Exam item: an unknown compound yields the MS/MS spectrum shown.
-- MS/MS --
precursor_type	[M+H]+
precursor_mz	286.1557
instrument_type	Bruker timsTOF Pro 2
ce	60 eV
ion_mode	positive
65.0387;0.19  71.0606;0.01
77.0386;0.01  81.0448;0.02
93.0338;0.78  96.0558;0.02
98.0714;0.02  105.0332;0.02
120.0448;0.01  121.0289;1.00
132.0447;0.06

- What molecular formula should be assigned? C16H19N3O2
- Groups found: amide; benzene ring; pyrazole
- Canonical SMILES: Cn1cc(NC(=O)c2ccc(OC3CCCC3)cc2)cn1
